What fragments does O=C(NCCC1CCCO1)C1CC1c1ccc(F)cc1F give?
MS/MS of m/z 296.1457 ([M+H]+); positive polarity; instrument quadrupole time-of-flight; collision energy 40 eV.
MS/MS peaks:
79.055[8]
81.070[14]
116.107[10]
127.036[22]
133.045[42]
151.036[10]
153.052[100]
161.040[8]
163.036[80]
180.038[3]
181.046[81]
198.073[4]
Collision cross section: 169.4
